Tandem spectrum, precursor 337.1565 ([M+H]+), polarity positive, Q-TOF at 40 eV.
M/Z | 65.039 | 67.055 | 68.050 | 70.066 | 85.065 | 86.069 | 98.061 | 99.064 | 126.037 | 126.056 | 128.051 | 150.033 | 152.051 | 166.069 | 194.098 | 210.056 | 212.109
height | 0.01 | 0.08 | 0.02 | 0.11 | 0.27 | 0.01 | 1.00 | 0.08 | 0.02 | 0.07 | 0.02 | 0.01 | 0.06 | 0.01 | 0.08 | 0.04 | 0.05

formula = C17H21FN2O4
diagnostic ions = 70.066 = pyrrolinium (proline/pyrrolidine immonium)
smiles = CN1CC(C(=O)Nc2cc(F)ccc2OCC2CCCO2)CC1=O
